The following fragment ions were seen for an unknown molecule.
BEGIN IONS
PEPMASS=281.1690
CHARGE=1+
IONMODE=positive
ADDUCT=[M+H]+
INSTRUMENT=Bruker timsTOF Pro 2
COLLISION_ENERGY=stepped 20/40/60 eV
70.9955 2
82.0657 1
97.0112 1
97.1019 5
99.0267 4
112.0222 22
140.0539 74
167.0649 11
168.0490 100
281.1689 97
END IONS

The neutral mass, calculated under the [M+H]+ assumption, is 281.1690 - 1.0073 = 280.1617 Da.
16 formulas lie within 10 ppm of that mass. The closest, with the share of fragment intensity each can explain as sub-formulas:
C12H25FN2O2S -1.3 ppm, 6%
C15H24N2OS +2.8 ppm, 100%
C13H29O2PS -3.1 ppm, 5%
C14H26ClFO2 +4.2 ppm, 7%
C8H21FN8S +8.3 ppm, 50%
Under C15H24N2OS, m/z 168.0490 reads as C8H10NOS+; under C8H21FN8S it has no valid formula.
Taking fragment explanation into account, C15H24N2OS ranks highest (+2.8 ppm; RDBE 5).
Consistent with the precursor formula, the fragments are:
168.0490 C8H10NOS+, loss of C7H15N
167.0649 C8H11N2S+, loss of C7H14O
140.0539 C7H10NS+, loss of C8H15NO
112.0222 C5H6NS+, loss of C10H19NO
97.1019 C7H13+, loss of C8H12N2OS
Conclusion: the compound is Cc1nc(CCCC(=O)NC2CCCC2(C)C)cs1, formula C15H24N2OS.
